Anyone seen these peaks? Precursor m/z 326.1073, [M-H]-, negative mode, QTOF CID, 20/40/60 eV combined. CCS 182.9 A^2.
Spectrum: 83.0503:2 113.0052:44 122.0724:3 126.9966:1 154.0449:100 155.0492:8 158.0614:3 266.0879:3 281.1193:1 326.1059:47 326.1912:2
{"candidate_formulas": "C16H17N5OS (-2.5 ppm), C12H23Cl2N3O3 (+9.0 ppm), C11H17N7O3S (+9.8 ppm); 48 CHNOPSFCl formulas within 10 ppm", "formula": "C16H17N5OS", "precursor_ion": "C16H16N5OS-", "fragments": "154.0449 C6H8N3S-", "rdbe": "11", "smiles": "C=CCn1c(C)nnc1SCCC(=O)Nc1ccccc1C#N"}
